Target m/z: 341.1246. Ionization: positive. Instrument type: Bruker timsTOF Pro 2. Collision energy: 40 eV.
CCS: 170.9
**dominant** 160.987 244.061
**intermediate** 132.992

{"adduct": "[M+H]+", "neutral_mass": "340.1169", "candidate_formulas": "C15H18F2N4OS (+1.1 ppm), C12H16F4N4O3 (+4.3 ppm), C14H22F2O5S (+5.1 ppm), C15H21FN4S2 (-5.4 ppm), C13H24O8S (-5.5 ppm); 73 CHNOPSFCl formulas within 10 ppm", "formula": "C15H18F2N4OS", "smiles": "Cc1nc(C)n(CC2CCCN2C(=O)c2ccsc2C(F)F)n1"}
